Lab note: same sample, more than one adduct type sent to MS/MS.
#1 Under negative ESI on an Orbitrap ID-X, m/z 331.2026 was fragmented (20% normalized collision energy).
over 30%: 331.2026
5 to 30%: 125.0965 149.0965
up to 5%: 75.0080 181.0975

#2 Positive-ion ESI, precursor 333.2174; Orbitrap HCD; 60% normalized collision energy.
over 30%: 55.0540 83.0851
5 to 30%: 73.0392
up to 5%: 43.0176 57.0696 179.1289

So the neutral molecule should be 332.2099 from 331.2026 as [M-H]-; 332.2101 from 333.2174 as [M+H]+.
- Which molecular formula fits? C19H28N2O3
- Which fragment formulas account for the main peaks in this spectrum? from the [M+H]+ precursor, 83.0851 C6H11+, 73.0392 C2H5N2O+, 55.0540 C4H7+
- Please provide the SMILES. CC(C)(C)c1ccc(OCC(=O)NNC(=O)C2CCCCC2)cc1
